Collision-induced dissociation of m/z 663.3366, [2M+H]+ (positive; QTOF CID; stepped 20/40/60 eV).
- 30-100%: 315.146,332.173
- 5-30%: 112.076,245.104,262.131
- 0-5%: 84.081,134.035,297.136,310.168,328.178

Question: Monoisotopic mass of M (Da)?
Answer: 331.1644
Question: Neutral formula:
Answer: C16H21N5O3
Question: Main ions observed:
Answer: 332.173 C16H22N5O3+; 315.146 C16H19N4O3+; 262.131 C12H16N5O2+; 245.104 C12H13N4O2+; 112.076 C6H10NO+
Question: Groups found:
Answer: amide, piperidine
Question: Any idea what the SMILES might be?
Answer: CC(C)C(=O)N1CCC(c2nc(-c3cc(C(N)=O)c[nH]3)no2)CC1
